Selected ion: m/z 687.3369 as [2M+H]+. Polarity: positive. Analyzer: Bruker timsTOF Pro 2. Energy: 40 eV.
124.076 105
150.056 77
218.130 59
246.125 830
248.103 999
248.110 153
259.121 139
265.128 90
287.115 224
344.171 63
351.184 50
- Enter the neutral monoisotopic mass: 343.1644
- Which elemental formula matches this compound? C17H21N5O3
- Best-matching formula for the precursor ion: C34H43N10O6+
- Any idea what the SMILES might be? Cc1conc1NC(=O)C1CC(=O)N(C2CC2)C1c1cnn(C)c1C
